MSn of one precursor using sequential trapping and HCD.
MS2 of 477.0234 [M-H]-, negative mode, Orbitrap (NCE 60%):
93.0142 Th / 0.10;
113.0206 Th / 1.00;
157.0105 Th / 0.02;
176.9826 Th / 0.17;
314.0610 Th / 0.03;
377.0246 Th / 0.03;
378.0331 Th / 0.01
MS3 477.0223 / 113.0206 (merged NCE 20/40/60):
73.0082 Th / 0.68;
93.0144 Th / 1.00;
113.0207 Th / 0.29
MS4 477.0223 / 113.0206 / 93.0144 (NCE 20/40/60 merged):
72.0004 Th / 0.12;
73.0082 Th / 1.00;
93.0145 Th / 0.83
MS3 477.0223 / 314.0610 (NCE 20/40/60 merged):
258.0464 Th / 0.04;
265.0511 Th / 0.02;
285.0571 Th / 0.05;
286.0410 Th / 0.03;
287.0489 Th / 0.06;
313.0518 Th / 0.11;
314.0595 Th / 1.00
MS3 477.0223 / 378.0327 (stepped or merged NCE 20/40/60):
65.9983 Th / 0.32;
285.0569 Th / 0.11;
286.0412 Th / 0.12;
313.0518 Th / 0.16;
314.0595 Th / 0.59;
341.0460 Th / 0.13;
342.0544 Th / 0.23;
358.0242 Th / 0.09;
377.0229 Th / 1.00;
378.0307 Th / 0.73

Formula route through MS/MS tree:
C20H12ClF2N4O4S-, minus C14H9ClN4O4S gives C6H3F2-, minus FH gives C6H2F-
- Neutral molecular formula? C20H13ClF2N4O4S
- Name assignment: PI3K/mTOR Inhibitor-2
- SMILES: COc1ncc(-c2ccc3ncc(Cl)c(=O)n3c2)cc1NS(=O)(=O)c1ccc(F)cc1F
